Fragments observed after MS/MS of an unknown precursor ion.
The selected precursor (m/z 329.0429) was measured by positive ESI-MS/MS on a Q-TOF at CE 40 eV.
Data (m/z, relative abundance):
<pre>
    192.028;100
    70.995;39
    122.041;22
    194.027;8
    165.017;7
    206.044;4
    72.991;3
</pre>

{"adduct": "[M+H]+", "formula": "C13H13FN2O3S2", "smiles": "CNC(=O)CS(=O)(=O)Cc1csc(-c2ccc(F)cc2)n1"}
